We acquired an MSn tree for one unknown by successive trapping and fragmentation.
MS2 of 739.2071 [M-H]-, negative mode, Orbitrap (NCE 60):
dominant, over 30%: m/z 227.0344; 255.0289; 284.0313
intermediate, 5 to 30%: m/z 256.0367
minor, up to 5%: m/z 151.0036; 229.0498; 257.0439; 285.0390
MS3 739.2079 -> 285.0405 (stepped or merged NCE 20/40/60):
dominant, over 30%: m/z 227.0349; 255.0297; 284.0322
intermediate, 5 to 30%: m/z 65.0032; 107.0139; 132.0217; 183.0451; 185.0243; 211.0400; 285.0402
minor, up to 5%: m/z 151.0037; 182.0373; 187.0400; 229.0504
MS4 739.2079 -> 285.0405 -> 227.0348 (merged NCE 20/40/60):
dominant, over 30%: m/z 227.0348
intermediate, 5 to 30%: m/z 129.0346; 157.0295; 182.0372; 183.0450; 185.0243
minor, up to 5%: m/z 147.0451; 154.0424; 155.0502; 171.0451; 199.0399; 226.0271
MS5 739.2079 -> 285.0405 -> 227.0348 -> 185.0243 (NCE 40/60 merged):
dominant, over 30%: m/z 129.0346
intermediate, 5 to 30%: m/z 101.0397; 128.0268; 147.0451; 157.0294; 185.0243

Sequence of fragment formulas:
C33H39O19- -(C18H30O13)-> C15H9O6- -(C2H2O2)-> C13H7O4- -(C2H2O)-> C11H5O3-
- Which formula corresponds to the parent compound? C33H40O19
- Compound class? Flavonoids / Flavonoid glycosides
- Which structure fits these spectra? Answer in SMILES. CC1OC(OCC2OC(Oc3c(-c4ccc(O)cc4)oc4cc(O)cc(O)c4c3=O)C(OC3OC(C)C(O)C(O)C3O)C(O)C2O)C(O)C(O)C1O
- Compound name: Clitorin
